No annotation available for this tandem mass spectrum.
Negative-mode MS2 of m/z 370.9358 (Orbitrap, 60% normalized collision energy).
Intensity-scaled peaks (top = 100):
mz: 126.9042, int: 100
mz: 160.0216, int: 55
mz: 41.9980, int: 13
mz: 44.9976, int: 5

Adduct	[M-H]-
Formula	C12H9IN2O2S
Groups	amide; benzene ring; thiophene
Smiles	O=C(NNC(=O)c1ccccc1I)c1cccs1
